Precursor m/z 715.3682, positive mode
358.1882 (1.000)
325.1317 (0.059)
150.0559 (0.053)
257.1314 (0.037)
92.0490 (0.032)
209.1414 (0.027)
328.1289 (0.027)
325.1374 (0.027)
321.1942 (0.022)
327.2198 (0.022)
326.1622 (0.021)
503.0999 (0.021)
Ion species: [2M+H]+. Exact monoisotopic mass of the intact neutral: 357.1801. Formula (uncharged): C18H23N5O3. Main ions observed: 358.1882 C18H24N5O3+; 150.0559 C8H8NO2+; 92.0490 C6H6N+. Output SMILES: C1C(c2cc(O)nc(N(C)C)n2)CCN1C(=O)c1cncc(OC)c1C. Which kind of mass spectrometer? Bruker timsTOF Pro 2. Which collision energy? stepped 20/40/60 eV. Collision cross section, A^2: 246.1.
